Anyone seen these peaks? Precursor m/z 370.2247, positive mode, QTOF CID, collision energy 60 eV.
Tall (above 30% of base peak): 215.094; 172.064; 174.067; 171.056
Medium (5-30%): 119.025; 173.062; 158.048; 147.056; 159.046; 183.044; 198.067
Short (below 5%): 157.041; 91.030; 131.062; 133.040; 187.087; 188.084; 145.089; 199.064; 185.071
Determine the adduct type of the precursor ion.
[M+H]+
What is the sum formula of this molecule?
C20H27N5O2
Proposed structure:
c1nc(-n2nc(C)cc2C)ccc1NC(=O)N1CCCC2(CCOCC2)C1
